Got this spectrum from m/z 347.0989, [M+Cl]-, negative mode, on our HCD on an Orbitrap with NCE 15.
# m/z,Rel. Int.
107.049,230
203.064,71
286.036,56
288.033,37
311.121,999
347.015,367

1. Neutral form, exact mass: 312.1296
2. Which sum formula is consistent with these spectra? C18H20N2OS
